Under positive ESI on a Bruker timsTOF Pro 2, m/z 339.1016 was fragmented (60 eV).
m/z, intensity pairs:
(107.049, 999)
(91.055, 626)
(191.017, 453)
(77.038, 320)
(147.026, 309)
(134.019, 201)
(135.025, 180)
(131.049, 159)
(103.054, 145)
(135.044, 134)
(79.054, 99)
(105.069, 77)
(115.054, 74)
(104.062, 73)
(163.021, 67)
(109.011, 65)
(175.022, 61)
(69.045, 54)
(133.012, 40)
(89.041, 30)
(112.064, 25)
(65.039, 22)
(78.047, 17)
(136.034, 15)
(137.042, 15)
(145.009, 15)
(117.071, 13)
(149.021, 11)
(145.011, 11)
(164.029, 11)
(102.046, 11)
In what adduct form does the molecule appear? [M+H]+. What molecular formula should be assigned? C15H18N2O5S. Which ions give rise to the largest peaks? 191.017 C10H7O2S+; 135.025 C8H7S+; 134.019 C8H6S+; 131.049 C9H7O+; 103.054 C8H7+; 91.055 C7H7+; 79.054 C6H7+; 77.038 C6H5+. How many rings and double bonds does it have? 8. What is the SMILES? n1oc(C)c(NS(=O)(=O)c2cc(C(=O)O)ccc2C(C)C)c1C.
